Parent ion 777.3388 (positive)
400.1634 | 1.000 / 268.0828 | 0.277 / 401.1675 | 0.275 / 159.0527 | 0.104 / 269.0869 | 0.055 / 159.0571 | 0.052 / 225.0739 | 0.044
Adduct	[2M+Na]+
Formula	C22H23N3O3
Fragments	400.1634 C22H23N3NaO3+; 159.0571 C9H7N2O+; 159.0527 C7H8N2NaO+
Smiles	COc1ccncc1CNC(=O)c1occc1CN1c2ccccc2CC1C
Name	N-[(4-methoxypyridin-3-yl)methyl]-3-[(2-methyl-2,3-dihydro-1H-indol-1-yl)methyl]furan-2-carboxamide
Instrument	Bruker timsTOF Pro 2
Collision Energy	60 eV
Ccs	267.5
